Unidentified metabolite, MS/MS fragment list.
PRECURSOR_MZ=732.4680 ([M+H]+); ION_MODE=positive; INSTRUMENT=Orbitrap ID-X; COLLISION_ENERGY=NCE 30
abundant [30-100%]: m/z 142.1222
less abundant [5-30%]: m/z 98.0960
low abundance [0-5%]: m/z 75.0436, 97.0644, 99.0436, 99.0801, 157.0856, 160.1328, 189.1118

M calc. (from [M+H]+): 732.4680 - 1.0073 = 731.4607 Da
Got 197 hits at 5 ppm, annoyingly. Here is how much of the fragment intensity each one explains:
C41H65NO10 -0.2 ppm, 100%
C37H61F4N5O5 -0.2 ppm, 100%
C31H63F2N7O10 +0.4 ppm, 100%
C36H62N9O5P -0.6 ppm, 100%
C33H69N3O12S +0.7 ppm, 100%
Fragment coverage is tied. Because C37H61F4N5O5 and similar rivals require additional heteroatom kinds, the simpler C41H65NO10 is chosen (-0.2 ppm; RDBE 10).
Taking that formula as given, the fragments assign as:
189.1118 C9H17O4+, loss of C32H49NO6
142.1222 C8H16NO+, loss of C33H50O9
98.0960 C6H12N+, loss of C35H54O10
Substructures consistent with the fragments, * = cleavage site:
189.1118 *C1OC(C)C(OC)C(OC)C1OC
142.1222 *C1CCC(N(C)C)C(C)O1
98.0960 *CC(C(*)C)N(C)C
What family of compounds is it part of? Organic oxygen compounds > Organooxygen compounds
Name: Spinosyn A; Formula: C41H65NO10; SMILES: C(C)C1CCCC(OC2CCC(N(C)C)C(C)O2)C(C)C(=O)C2=CC3C(C=CC4CC(OC5OC(C)C(OC)C(OC)C5OC)CC43)C2CC(=O)O1
